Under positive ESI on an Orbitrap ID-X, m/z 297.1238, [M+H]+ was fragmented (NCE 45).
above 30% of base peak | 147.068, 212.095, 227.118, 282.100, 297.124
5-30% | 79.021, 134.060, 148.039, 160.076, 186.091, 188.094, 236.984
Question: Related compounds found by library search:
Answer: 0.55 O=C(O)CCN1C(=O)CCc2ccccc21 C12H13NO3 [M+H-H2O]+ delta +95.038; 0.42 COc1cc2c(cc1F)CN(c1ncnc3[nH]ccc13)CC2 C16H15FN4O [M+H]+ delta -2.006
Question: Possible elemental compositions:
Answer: C9H18ClFN6O2 (+0.5 ppm), C17H16N2O3 (+1.5 ppm), C13H20F3O2P (+4.1 ppm), C16H21ClO3 (-4.7 ppm); 18 CHNOPSFCl formulas within 5 ppm
Question: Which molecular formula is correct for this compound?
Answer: C17H16N2O3
Question: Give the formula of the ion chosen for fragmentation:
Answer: C17H17N2O3+
Question: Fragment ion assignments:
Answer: 282.100 C16H14N2O3+, 188.094 C11H12N2O+
Question: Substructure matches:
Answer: phenol; methoxy; benzene ring; pyrazole
Question: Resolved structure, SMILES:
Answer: COc1ccc(-c2c(-c3ccc(O)cc3O)n[nH]c2C)cc1
